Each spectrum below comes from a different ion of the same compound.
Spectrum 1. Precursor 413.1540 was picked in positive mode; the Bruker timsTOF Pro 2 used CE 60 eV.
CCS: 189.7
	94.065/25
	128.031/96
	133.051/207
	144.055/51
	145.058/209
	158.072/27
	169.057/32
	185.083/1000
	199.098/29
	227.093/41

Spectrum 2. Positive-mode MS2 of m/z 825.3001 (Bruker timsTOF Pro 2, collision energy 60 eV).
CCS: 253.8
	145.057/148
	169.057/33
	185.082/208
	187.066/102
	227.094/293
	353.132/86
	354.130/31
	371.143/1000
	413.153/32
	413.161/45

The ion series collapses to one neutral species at 412.1467 from 413.1540 as [M+H]+; 412.1464 from 825.3001 as [2M+H]+.
FORMULA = C20H18F2N6O2
FRAGMENTS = from the [2M+H]+ precursor, 371.143 C18H17F2N6O+; 169.057 C8H7F2N2+; 145.057 C6H7F2N2+
SMILES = c1(C)nc2c(C#N)cnn2c(C)c1CCC(=O)Nc1cc(F)c(F)cc1NC(C)=O
